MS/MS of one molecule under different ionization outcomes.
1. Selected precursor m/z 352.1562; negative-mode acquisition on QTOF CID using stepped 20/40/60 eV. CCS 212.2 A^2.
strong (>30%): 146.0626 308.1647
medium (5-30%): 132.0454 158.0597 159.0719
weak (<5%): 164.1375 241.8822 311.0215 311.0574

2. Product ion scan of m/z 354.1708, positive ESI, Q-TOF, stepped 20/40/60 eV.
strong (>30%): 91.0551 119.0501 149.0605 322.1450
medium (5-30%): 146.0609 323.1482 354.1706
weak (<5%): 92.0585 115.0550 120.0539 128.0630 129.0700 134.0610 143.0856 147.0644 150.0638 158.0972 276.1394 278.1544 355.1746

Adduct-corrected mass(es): 353.1635 from 352.1562 as [M-H]-, 353.1635 from 354.1708 as [M+H]+.
Determine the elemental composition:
C21H23NO4
What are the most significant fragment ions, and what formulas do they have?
from the [M-H]- precursor, 159.0719 C10H9NO-, 146.0626 C9H8NO-, 132.0454 C8H6NO-
Identify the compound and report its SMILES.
COCc1ccccc1C(=O)N1CCC(C(=O)O)(c2ccccc2)CC1
